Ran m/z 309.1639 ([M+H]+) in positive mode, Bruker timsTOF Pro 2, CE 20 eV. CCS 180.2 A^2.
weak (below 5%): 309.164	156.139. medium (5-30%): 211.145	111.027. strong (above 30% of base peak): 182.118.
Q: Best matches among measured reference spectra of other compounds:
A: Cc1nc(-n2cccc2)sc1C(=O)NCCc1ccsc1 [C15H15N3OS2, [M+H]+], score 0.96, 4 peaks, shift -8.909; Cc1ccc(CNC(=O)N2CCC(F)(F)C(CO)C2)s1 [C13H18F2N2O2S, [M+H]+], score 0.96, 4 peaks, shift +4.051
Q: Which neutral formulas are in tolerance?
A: C16H21F5 (+0.9 ppm), C16H24N2O2S (+2.5 ppm), C21H21FO (-3.3 ppm); 27 CHNOPSFCl formulas within 10 ppm
Q: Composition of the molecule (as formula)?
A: C16H24N2O2S
Q: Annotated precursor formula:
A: C16H25N2O2S+
Q: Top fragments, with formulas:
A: 211.145 C11H19N2O2+; 182.118 C10H16NO2+; 111.027 C6H7S+
Q: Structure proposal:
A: Cc1csc(CNC(=O)N2CCC(C3CCOCC3)C2)c1
